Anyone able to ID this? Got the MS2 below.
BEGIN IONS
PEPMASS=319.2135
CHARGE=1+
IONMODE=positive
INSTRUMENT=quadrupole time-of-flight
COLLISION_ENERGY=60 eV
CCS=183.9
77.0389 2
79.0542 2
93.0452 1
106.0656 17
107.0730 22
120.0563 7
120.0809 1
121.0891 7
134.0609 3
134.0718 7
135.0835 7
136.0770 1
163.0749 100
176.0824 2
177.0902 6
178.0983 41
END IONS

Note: [M+H]+ assumed; M = 319.2135 - 1.0073 = 318.2062 Da.
Note: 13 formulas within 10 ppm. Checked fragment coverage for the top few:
C17H26N4O2 +2.0 ppm, 97%
C12H27ClN8 +4.7 ppm, 84%
C15H25F3N4 +9.7 ppm, 89%
Record: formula C17H26N4O2; mass accuracy +2.0 ppm; RDBE 7; chosen by fragment support.
Proposed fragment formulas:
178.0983 C9H12N3O+, loss of C8H15NO
134.0718 C7H8N3+, loss of C10H19NO2
107.0730 C7H9N+, loss of C10H18N3O2
106.0656 C7H8N+, loss of C10H19N3O2
These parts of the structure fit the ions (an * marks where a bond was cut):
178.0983 *Oc1nn(C)c2nc(C)cc(C)c12
Result: N-(3-methylpentan-3-yl)-2-({1,4,6-trimethyl-1H-pyrazolo[3,4-b]pyridin-3-yl}oxy)acetamide | C17H26N4O2 | CCC(C)(CC)NC(=O)COc1nn(C)c2nc(C)cc(C)c12
